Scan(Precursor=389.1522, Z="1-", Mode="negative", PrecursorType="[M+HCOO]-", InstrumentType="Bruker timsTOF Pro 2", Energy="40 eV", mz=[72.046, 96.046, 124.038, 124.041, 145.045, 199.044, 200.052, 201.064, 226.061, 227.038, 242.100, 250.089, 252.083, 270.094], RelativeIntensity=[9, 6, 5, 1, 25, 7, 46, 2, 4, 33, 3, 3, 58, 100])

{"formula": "C19H21FN2O3", "smiles": "CNC(=O)CC1(O)CCCN(C(=O)c2ccc(F)c3ccccc23)C1"}
